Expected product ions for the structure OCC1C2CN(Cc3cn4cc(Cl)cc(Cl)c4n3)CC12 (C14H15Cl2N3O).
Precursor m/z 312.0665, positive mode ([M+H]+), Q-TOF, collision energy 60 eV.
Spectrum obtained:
109.9795 89
136.9907 283
145.9564 236
172.9676 999
198.9830 338 C8H5Cl2N2+
Collision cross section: 170.9
